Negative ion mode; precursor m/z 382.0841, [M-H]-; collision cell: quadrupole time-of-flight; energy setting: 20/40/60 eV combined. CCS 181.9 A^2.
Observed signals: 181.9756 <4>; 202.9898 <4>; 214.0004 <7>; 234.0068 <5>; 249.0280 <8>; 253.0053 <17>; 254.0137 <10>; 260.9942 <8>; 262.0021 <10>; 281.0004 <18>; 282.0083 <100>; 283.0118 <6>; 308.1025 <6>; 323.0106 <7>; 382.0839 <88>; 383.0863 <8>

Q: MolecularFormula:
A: C17H16F3N3O2S
Q: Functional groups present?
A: amide; nitrile; thioether; pyridine; furan; trifluoromethyl
Q: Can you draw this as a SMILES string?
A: CCCNC(=O)CSc1nc(-c2ccc(C)o2)cc(C(F)(F)F)c1C#N
